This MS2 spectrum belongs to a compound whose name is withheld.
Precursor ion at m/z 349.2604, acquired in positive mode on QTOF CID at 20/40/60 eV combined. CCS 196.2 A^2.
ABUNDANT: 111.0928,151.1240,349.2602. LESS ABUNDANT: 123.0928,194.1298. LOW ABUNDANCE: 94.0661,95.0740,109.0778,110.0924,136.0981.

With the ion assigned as [M+H]+, the free molecule has mass 349.2604 - 1.0073 = 348.2531.
15 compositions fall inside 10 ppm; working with C19H32N4O2 (+1.7 ppm; RDBE 6).
Peak-by-peak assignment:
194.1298 C10H16N3O+, loss of C9H17NO
151.1240 C9H15N2+, loss of C10H18N2O2
123.0928 C7H11N2+, loss of C12H22N2O2
111.0928 C6H11N2+, loss of C13H22N2O2
109.0778 C6H9N2+, loss of C13H24N2O2
Fragment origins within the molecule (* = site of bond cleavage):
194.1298 *C(=O)NC(CC)c1c(C)nn(C)c1C
151.1240 *C(CC)c1c(C)nn(C)c1C
123.0928 *C(*)c1c(C)nn(C)c1C
111.0928 *c1c(C)nn(C)c1C
We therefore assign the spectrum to CCOC1CC(NC(=O)NC(CC)c2c(C)nn(C)c2C)C12CCC2, a compound of formula C19H32N4O2.
